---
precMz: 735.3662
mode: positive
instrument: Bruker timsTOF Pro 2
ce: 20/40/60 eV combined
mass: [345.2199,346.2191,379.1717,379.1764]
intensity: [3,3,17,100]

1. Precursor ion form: [2M+Na]+
2. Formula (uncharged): C16H28N4O3S
3. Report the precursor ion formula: C32H56N8NaO6S2+
